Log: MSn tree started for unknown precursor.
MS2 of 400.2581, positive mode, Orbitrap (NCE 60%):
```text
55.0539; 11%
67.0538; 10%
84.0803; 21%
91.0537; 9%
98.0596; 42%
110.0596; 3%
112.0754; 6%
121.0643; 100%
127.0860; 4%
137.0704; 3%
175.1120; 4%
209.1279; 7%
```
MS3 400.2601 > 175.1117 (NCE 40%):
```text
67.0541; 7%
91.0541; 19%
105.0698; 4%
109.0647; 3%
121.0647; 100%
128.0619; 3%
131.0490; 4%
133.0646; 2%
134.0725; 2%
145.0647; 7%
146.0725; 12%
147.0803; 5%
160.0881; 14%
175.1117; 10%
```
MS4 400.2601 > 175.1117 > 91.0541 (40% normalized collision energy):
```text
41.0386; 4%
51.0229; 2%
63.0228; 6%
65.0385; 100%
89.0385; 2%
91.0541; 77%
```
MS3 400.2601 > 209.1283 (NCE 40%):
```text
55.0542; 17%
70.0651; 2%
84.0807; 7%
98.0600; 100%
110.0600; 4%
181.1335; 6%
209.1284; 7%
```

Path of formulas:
C23H34N3O3+ -(C11H19N3O2)-> C12H15O+ -(C5H8O)-> C7H7+
C23H34N3O3+ -(C12H17NO)-> C11H17N2O2+
1. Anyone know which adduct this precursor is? [M+H]+
2. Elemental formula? C23H33N3O3
3. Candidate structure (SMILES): COc1cccc(CC(NC(=O)C2CCCN(C(=O)N3CCCC3)C2)C2CC2)c1
